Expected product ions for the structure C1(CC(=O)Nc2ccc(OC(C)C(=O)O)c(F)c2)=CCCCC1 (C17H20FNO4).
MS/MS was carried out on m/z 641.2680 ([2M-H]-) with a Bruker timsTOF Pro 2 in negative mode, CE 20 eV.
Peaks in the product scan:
strong (>30%): 320.130 [C17H19FNO4-]
medium (5-30%): 248.109 [C14H15FNO2-] 300.123 [C17H18NO4-]
weak (<5%): 272.129 [C16H18NO3-]
